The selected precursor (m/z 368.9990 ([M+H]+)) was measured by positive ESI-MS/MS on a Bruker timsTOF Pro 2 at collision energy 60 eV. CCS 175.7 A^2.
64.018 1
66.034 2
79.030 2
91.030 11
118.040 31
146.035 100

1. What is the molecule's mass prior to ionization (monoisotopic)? 367.9909
2. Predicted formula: C16H9BrN4O2
3. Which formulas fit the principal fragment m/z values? 146.035 C7H4N3O+, 118.040 C6H4N3+
4. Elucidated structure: O=C(Oc1cnc2c(Br)cccc2c1)c1cnn2cccnc12
